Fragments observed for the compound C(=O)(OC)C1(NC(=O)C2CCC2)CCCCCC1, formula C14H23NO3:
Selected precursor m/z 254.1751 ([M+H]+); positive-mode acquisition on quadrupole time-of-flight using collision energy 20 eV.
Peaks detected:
(83.049) 96
(95.086) 27
(100.076) 37
(112.112) 1000
(155.107) 123
(172.134) 586
(194.155) 617
(222.150) 94
(254.175) 55
